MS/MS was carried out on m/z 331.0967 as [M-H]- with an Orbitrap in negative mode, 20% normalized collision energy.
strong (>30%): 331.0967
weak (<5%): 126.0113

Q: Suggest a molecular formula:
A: C16H17ClN4O2
Q: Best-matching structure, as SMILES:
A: CC(C)CNC(=O)c1ccc(NC(=O)c2ccnnc2)cc1Cl
